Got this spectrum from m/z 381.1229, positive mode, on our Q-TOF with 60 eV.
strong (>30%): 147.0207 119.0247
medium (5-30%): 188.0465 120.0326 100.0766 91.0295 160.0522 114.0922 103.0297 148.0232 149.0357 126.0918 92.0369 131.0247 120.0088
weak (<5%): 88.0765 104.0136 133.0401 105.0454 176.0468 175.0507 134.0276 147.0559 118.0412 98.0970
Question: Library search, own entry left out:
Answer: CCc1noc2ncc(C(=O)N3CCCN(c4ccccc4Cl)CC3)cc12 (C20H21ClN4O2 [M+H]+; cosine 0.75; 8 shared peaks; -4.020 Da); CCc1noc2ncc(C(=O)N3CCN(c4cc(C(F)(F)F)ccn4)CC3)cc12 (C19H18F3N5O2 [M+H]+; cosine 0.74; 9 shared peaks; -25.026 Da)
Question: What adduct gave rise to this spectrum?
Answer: [M+H]+
Question: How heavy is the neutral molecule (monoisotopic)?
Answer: 380.1154
Question: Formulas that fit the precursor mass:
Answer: C16H20N4O5S (+0.5 ppm), C12H23ClF2N2O7 (-1.5 ppm), C18H30Cl2S2 (-2.6 ppm), C15H25ClN2O5S (-4.3 ppm); 149 CHNOPSFCl formulas within 10 ppm
Question: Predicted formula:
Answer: C16H20N4O5S
Question: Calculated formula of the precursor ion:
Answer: C16H21N4O5S+
Question: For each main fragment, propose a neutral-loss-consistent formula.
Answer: 188.0465 C9H6N3O2+, 147.0207 C4H7N2O2S+, 120.0326 C6H4N2O+, 119.0247 C6H3N2O+, 91.0295 C5H3N2+
Question: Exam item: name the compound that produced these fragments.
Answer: 4-[(1-{3-ethyl-[1,2]oxazolo[5,4-b]pyridine-5-carbonyl}azetidin-3-yl)sulfonyl]morpholine
Question: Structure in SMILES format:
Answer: C1COCCN1S(=O)(=O)C1CN(C(=O)c2cnc3onc(CC)c3c2)C1
